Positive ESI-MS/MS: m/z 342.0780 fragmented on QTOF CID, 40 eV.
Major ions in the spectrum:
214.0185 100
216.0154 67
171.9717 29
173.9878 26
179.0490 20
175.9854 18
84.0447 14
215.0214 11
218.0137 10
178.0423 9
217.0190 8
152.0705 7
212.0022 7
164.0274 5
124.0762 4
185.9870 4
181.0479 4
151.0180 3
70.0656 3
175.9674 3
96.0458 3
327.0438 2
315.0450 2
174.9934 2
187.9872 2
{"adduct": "[M+H]+", "formula": "C15H17Cl2N3O2", "smiles": "O=C1CC(C(=O)NC2CCN(c3ccc(Cl)cc3Cl)C2)CN1", "name": "N-[1-(2,4-dichlorophenyl)pyrrolidin-3-yl]-5-oxopyrrolidine-3-carboxamide"}
